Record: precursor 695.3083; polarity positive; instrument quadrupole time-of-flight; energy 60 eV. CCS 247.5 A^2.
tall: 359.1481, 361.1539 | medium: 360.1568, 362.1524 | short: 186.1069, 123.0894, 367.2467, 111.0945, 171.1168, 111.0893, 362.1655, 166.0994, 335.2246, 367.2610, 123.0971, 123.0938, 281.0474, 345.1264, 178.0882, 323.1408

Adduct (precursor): [2M+Na]+
Write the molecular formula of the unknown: C19H20N4O2
What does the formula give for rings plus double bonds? 12
Structure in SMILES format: COc1cccc(NC(=O)CNc2cc(-n3cccn3)ccc2C)c1
